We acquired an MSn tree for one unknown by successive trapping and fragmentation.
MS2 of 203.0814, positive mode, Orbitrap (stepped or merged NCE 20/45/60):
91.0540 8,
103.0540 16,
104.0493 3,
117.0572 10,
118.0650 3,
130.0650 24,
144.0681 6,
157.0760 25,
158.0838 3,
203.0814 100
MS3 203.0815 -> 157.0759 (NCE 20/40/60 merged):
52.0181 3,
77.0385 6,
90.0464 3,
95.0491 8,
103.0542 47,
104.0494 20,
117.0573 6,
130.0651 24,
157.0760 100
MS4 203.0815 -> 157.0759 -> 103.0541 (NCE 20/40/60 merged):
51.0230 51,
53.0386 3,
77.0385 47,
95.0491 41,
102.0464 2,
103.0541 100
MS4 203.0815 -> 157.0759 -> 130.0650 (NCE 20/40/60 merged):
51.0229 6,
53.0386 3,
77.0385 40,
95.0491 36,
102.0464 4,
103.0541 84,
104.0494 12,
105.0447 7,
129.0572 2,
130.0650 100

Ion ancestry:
C11H11N2O2+ -(CH2O2)-> C10H9N2+ -(C2H2N2)-> C8H7+
C11H11N2O2+ -(CH2O2)-> C10H9N2+ -(CHN)-> C9H8N+
Adduct	[M+H]+
Formula	C11H10N2O2
Smiles	O=C(O)Cn1cncc1-c1ccccc1
Name	2-(5-phenyl-1H-imidazol-1-yl)acetic acid
